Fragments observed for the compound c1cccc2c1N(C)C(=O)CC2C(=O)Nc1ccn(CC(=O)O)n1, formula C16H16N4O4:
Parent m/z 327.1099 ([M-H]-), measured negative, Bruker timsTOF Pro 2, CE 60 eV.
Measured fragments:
strong (>30%): 130.0661 [C9H8N-] 158.0614 [C10H8NO-]
medium (5-30%): 103.0557 [C8H7-] 128.0503 [C9H6N-] 132.0816 [C9H10N-] 160.0772 [C10H10NO-]
weak (<5%): 116.0496 [C8H6N-] 144.0448 [C9H6NO-] 145.0527 [C7H5N4-]
Ion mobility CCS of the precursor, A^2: 179.7
